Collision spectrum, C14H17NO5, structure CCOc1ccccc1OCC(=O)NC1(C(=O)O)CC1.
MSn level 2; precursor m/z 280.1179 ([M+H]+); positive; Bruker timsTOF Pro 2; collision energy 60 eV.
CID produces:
m/z 77.0392/100 C6H5+; 121.0292/75 C7H5O2+; 81.0342/54 C5H5O+; 110.0369/44 C6H6O2+; 91.0548/19 C7H7+; 109.0285/19 C6H5O2+; 92.0260/18 C6H4O+; 95.0500/18 C6H7O+; 108.0573/10 C7H8O+; 97.0521/10 C5H7NO+; 93.0344/7 C6H5O+; 103.0557/6 C8H7+; 123.0437/5 C7H7O2+; 121.0663/5 C8H9O+; 120.0448/5 C7H6NO+; 79.0550/4 C6H7+; 130.0661/3; 132.0814/3.
